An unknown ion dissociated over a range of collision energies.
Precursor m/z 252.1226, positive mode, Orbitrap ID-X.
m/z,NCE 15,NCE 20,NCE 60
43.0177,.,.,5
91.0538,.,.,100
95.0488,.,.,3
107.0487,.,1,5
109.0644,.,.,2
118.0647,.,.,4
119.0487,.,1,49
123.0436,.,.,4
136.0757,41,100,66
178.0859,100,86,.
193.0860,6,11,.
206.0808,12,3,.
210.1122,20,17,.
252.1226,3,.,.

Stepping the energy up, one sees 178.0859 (C10H12NO2+) lose its lead to 91.0538 (C7H7+).
adduct	[M+H]+
fragments	210.1122 C11H16NO3+; 206.0808 C11H12NO3+; 193.0860 C11H13O3+; 178.0859 C10H12NO2+; 136.0757 C8H10NO+; 119.0487 C8H7O+; 91.0538 C7H7+
formula	C13H17NO4
class	Amino acids, peptides, and analogues
smiles	O=C(C)NC(Cc1ccc(O)cc1)C(=O)OCC
